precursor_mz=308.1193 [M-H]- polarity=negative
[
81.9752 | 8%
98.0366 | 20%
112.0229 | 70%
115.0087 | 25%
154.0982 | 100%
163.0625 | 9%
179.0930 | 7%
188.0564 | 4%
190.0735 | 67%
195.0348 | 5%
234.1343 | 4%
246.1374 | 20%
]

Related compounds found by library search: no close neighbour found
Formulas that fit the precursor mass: C13H16F5N3 (+0.4 ppm), C13H19N5O2S (+2.0 ppm), C8H19F4N5OS (+6.3 ppm); 34 CHNOPSFCl formulas within 10 ppm
Neutral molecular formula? C13H19N5O2S
Calculated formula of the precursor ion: C13H18N5O2S-
Structure, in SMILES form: CCCCN(CC(N)=O)c1nn2c(=O)cc(CC)nc2s1
Compound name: 2-[butyl({7-ethyl-5-oxo-5H-[1,3,4]thiadiazolo[3,2-a]pyrimidin-2-yl})amino]acetamide
Which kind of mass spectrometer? Bruker timsTOF Pro 2
Which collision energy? 40 eV
CCS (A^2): 172.2
